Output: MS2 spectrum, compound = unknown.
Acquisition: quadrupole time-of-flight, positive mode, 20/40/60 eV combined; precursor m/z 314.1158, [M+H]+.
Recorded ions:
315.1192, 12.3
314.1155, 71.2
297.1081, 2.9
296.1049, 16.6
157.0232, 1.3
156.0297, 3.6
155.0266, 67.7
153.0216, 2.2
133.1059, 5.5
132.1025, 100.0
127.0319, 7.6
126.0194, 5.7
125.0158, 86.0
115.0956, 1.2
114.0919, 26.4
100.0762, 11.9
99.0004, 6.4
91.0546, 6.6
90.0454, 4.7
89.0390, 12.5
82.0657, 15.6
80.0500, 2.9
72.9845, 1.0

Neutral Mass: 313.1081
Fragments: 155.0266 C8H8ClO+, 132.1025 C6H14NO2+, 125.0158 C7H6Cl+
Diagnostic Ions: 125.0158 = chlorobenzyl, 91.0546 = benzyl/tropylium
Formula: C15H20ClNO4
Groups: amide, alcohol, methoxy, benzene ring, pyrrolidine, aryl chloride
Smiles: COc1ccc(Cl)cc1CC(=O)N1CC(OC)CC1CO
